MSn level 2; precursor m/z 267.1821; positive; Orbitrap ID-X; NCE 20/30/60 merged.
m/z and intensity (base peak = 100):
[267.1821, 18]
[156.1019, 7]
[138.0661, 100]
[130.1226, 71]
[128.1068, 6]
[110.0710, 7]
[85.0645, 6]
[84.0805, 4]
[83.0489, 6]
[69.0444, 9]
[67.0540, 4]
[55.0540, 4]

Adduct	[M+H]+
Formula	C13H22N4O2
Smiles	CCN(CC1CCCO1)C(=O)Nc1cc(C)nn1C
Name	1-(1,3-dimethyl-1H-pyrazol-5-yl)-3-ethyl-3-[(oxolan-2-yl)methyl]urea
